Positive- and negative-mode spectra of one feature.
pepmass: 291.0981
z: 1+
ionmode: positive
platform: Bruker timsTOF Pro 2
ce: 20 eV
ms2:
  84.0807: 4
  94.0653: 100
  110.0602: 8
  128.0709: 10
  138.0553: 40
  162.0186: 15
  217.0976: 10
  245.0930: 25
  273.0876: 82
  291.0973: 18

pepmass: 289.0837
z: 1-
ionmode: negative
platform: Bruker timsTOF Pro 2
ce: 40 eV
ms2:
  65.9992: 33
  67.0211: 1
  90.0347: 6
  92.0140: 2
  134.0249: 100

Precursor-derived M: 290.0908 from 291.0981 as [M+H]+; 290.0910 from 289.0837 as [M-H]-.
{"formula": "C14H14N2O5", "fragments": "from the [M-H]- precursor, 134.0249 C7H4NO2-; 90.0347 C6H4N-; 65.9992 C3NO-", "smiles": "O=C(O)C1CCCN(C(=O)c2cc(-c3ccco3)on2)C1"}
